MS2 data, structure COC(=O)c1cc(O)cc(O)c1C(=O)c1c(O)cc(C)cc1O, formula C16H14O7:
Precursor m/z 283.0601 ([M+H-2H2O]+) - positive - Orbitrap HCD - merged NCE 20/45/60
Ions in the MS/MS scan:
mass;abundance
128.062;8
137.023;8
184.052;16
199.075;25
227.070;12
240.042;17
268.037;9
283.060;100
